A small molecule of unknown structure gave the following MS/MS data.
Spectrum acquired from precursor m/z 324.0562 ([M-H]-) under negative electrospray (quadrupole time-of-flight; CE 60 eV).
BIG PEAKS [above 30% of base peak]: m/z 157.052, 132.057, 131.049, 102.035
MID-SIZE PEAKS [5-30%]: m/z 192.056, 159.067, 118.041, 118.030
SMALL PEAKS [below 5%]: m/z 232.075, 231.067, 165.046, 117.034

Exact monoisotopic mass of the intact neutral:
325.0633
Proposed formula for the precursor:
C15H10N5O2S-
For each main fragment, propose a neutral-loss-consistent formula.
159.067 C8H7N4-, 157.052 C8H5N4-, 102.035 C7H4N-
Going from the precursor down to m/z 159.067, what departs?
C7H3NO2S
From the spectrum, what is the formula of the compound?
C15H11N5O2S
How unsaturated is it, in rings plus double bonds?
13
Which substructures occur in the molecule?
nitrile; sulfonamide; benzene ring; pyridine; pyrazole
Exam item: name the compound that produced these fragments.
3-cyano-N-[2-(1H-pyrazol-1-yl)pyridin-3-yl]benzene-1-sulfonamide
Resolved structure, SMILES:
N#Cc1cccc(S(=O)(=O)Nc2cccnc2-n2cccn2)c1
